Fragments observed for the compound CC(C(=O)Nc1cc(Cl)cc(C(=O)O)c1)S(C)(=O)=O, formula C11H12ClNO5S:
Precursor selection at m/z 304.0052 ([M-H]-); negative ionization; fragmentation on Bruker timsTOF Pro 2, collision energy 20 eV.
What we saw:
195.9808 999
151.9908 300
304.0061 297
107.0176 90
224.0390 43
170.0013 25
